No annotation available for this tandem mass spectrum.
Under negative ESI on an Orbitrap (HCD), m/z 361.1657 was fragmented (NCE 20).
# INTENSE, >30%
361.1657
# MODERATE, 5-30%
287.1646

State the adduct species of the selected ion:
[M-H]-
Suggest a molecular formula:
C20H26O6
Structure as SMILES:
C=C1C(=O)C23C(=O)OC4CCC(C)(C)C5C(O)OCC45C2CCC1C3O
Which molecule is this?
Enmein, 13-deoxy-19-hydroxy-, (19R)-
